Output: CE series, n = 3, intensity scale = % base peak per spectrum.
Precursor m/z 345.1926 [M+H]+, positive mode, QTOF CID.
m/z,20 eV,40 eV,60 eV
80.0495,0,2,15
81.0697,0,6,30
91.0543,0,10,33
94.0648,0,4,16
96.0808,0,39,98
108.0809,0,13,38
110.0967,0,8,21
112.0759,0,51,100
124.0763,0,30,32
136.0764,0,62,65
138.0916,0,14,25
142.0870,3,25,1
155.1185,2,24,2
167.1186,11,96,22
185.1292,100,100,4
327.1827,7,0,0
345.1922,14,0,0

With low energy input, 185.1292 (C9H17N2O2+) is the prominent product ion; with high energy input, 112.0759 (C6H10NO+) is.
formula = C18H24N4O3
smiles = C1CN(Cc2nc(Cc3ccccc3)no2)CC(O)(CC(=O)NC)C1
